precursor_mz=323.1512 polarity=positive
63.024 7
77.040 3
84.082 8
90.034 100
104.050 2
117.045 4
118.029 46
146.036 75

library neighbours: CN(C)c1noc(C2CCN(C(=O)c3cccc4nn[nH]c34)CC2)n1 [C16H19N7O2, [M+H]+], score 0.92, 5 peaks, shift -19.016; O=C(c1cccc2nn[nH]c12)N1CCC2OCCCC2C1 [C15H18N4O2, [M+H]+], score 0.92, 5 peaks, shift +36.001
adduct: [M+H]+
neutral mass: 322.1430
candidate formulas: C15H27FO2S2 (+0.8 ppm), C18H18N4O2 (+2.9 ppm), C13H19ClN8 (+5.6 ppm); 38 CHNOPSFCl formulas within 10 ppm
formula: C18H18N4O2
fragments: 146.036 C7H4N3O+, 90.034 C6H4N+, 84.082 C5H10N+, 77.040 C6H5+, 63.024 C5H3+
diagnostic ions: 77.040 = phenyl
groups: amide, benzene ring, pyrrolidine
name: 7-[2-(phenoxymethyl)pyrrolidine-1-carbonyl]-1H-1,2,3-benzotriazole
smiles: O=C(c1cccc2nn[nH]c12)N1CCCC1COc1ccccc1
instrument: Bruker timsTOF Pro 2
collision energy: 60 eV
ccs: 176.1
